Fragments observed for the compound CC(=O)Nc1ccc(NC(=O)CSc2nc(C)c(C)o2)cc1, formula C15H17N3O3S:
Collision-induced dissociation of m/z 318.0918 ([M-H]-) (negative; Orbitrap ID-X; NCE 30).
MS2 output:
up to 5%: [96.045 / 129.011 / 149.072 / 175.087 / 206.027]
5 to 30%: [111.056 / 126.011 / 127.014 / 174.067 / 175.051]
over 30%: [128.017 / 244.108]
